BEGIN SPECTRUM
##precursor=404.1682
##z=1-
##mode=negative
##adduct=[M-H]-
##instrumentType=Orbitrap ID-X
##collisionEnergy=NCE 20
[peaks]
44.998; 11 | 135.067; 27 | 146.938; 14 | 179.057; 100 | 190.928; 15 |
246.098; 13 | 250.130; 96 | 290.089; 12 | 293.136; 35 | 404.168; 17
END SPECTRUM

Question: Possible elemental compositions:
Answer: C17H23N7O5 (-1.5 ppm), C16H26F2N5O3P (+3.3 ppm), C25H24FNO3 (+3.6 ppm), C12H26F3N7O3S (-3.7 ppm), C11H29Cl2N9O3 (-3.9 ppm); 55 CHNOPSFCl formulas within 5 ppm
Question: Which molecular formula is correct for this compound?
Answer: C17H23N7O5
Question: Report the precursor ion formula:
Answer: C17H22N7O5-
Question: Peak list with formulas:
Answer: 293.136 C12H17N6O3-, 290.089 C12H12N5O4-, 250.130 C11H16N5O2-, 246.098 C11H12N5O2-, 179.057 C7H7N4O2-, 135.067 C6H7N4-
Question: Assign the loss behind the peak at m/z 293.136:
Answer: C5H5NO2
Question: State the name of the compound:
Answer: Taltirelin
Question: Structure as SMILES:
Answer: CN1C(=O)CC(C(=O)NC(Cc2cnc[nH]2)C(=O)N2CCCC2C(N)=O)NC1=O
